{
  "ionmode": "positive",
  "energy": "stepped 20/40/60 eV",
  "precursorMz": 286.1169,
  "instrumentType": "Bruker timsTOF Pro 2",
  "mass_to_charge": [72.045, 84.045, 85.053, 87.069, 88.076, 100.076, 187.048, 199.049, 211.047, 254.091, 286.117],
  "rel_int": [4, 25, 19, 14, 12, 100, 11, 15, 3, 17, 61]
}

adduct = [M+H-CH3OH]+
formula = C14H18F3N3O2
smiles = COC(CN(C)Cc1nc2cc(C(F)(F)F)ccc2[nH]1)OC
